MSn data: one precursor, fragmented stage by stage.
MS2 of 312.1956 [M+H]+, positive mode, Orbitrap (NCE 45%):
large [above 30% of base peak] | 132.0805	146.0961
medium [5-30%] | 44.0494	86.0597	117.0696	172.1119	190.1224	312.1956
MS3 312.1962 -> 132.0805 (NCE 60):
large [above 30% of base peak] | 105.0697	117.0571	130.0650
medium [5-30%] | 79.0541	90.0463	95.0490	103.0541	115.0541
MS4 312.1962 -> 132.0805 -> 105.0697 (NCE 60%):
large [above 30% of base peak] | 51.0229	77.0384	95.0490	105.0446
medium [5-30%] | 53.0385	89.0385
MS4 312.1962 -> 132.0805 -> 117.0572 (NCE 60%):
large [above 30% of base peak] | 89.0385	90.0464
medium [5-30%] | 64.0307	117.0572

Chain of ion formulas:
C20H26NO2+ -(C11H16O2)-> C9H10N+ -(CHN)-> C8H9+
C20H26NO2+ -(C11H16O2)-> C9H10N+ -(CH3)-> C8H7N+
Question: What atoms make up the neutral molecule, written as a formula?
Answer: C20H25NO2
Question: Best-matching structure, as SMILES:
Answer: Cc1cccc(C)c1OCC(O)CN1CCc2ccccc2C1
